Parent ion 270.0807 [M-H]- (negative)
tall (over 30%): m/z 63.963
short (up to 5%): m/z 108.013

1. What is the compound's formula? C12H17NO4S
2. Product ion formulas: 63.963 O2S-
3. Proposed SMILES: CC(C)c1ccc(C(=O)O)cc1S(=O)(=O)N(C)C
4. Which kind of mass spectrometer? Bruker timsTOF Pro 2
5. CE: 60 eV
6. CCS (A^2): 164.9
